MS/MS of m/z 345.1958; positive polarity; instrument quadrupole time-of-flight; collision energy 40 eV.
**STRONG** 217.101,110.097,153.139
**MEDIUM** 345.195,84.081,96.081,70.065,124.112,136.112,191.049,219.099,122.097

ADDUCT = [M+H]+
FORMULA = C15H28N4O3S
SMILES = C(COC)N(CCC#N)S(=O)(=O)N1CCCC2CN(C)CCC21
